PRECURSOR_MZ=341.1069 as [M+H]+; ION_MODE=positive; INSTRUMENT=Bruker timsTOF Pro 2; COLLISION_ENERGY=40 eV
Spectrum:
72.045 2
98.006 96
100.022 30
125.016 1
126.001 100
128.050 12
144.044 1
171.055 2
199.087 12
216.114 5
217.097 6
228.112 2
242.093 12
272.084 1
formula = C17H16N4O2S
fragments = 242.093 C13H12N3O2+, 199.087 C12H11N2O+, 126.001 C5H4NOS+, 100.022 C4H6NS+, 98.006 C4H4NS+
smiles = CCNC(=O)c1cc(NC(=O)c2cnc(C)s2)nc2ccccc12
